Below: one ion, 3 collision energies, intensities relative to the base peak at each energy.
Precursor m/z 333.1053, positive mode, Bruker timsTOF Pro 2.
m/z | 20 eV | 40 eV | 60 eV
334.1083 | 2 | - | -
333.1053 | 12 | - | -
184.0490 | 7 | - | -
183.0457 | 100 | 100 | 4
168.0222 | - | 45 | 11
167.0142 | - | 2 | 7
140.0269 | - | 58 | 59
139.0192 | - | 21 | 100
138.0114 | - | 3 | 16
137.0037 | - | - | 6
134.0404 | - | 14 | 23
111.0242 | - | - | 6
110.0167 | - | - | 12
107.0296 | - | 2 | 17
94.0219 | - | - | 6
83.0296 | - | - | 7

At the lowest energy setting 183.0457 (C9H8FO3+) is the base peak; at the highest, 139.0192 (C7H4FO2+) is.
Adduct: [M+H]+
Fragments: 183.0457 C9H8FO3+; 140.0269 C7H5FO2+; 139.0192 C7H4FO2+; 138.0114 C7H3FO2+; 134.0404 C8H5FN+; 110.0167 C6H3FO+; 107.0296 C7H4F+
Formula: C17H14F2N2O3
Smiles: COc1ccc(F)c(C(=O)NCc2cc(C#N)ccc2F)c1OC
